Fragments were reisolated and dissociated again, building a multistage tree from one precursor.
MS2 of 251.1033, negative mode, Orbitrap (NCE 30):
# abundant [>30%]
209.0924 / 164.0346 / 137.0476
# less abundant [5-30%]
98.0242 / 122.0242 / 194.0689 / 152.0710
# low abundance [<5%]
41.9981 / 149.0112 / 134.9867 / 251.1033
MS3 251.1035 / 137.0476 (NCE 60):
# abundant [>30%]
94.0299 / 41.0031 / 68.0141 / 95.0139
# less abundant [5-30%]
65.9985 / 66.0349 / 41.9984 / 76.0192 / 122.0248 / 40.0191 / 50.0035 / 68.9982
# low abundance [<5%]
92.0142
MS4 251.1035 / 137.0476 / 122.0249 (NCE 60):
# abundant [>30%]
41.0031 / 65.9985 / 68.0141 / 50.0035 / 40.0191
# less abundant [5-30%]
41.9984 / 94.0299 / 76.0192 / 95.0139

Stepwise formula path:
C12H15N2O4-, minus C5H8NO2 gives C7H7NO2-, minus CH3 gives C6H4NO2-
1. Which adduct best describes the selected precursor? [M-H]-
2. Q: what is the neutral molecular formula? C12H16N2O4
3. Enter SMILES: COc1ccc(OC)c(NC(=O)CNC(C)=O)c1
